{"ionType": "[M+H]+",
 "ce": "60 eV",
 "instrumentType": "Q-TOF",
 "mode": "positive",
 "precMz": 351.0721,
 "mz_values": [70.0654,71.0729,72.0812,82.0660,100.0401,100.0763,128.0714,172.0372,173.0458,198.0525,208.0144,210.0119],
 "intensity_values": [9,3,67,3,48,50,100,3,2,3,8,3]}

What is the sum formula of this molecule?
C14H14ClF3N2O3
Record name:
N-[4-chloro-3-(trifluoromethyl)phenyl]-2-[methyl(2-oxooxolan-3-yl)amino]acetamide
Canonical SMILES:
CN(CC(=O)Nc1ccc(Cl)c(C(F)(F)F)c1)C1CCOC1=O
